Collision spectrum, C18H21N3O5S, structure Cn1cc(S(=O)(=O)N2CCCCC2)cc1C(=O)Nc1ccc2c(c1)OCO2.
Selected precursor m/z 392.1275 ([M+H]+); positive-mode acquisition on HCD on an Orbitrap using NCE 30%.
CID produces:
{243.076|100 / 84.080|39 / 144.011|39 / 229.100|29 / 392.128|15 / 255.080|15 / 213.066|13 / 307.038|8 / 185.071|7 / 244.084|6 / 189.066|6 / 165.138|5 / 108.044|4 / 227.081|4 / 202.050|3 / 176.034|3 / 217.060|3 / 124.039|2}
